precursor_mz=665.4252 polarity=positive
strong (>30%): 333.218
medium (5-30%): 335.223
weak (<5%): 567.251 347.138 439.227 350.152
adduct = [2M+H]+
neutral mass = 332.2100
formula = C19H28N2O3
rdbe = 7
instrument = Bruker timsTOF Pro 2
collision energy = 20 eV
ccs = 253.2
